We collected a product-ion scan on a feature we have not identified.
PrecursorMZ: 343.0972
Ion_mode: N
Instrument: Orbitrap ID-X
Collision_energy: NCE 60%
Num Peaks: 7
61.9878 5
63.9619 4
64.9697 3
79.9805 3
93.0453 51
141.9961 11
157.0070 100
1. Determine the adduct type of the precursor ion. [M+HCOO]-
2. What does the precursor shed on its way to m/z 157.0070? C9H14O4
3. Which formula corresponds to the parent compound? C13H18N2O4S
4. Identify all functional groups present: carboxylic acid; sulfonamide; pyridine
5. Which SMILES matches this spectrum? O=C(O)C1CCC(CNS(=O)(=O)c2cccnc2)CC1
